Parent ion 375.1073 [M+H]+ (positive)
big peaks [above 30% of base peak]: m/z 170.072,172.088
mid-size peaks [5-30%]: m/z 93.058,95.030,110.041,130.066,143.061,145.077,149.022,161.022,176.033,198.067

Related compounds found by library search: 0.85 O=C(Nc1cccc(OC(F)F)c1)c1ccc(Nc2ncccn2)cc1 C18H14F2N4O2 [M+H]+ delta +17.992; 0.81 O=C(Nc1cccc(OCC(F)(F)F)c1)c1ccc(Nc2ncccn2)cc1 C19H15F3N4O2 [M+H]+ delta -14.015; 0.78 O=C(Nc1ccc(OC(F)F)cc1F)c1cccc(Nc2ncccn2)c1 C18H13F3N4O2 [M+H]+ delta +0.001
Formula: C18H13F3N4O2
Assigned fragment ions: 176.033 C7H5F3NO+, 161.022 C7H4F3O+
Groups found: amide; aniline nitrogen; benzene ring; pyrimidine; trifluoromethyl
Resolved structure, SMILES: O(c1cccc(NC(=O)c2ccc(Nc3ncccn3)cc2)c1)C(F)(F)F
Instrument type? Bruker timsTOF Pro 2
Which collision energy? 60 eV
CCS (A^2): 181.6
